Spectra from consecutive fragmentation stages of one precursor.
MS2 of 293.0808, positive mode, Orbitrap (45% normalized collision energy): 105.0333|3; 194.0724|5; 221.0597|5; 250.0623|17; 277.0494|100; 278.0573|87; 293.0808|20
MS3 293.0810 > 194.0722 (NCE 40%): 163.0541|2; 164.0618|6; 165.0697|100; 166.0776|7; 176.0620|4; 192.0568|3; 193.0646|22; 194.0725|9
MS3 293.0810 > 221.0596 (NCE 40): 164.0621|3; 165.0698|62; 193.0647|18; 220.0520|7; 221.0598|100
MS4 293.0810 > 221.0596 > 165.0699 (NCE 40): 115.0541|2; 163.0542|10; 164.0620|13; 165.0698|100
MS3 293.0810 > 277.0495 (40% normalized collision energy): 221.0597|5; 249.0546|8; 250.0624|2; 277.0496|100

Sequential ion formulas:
C18H13O4+ -(CH4)-> C17H9O4+
Q: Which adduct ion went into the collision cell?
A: [M+H]+
Q: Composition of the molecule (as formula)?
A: C18H12O4
Q: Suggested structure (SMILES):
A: COc1c(-c2ccccc2)oc2c(ccc3occc32)c1=O
Q: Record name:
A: Karanjin
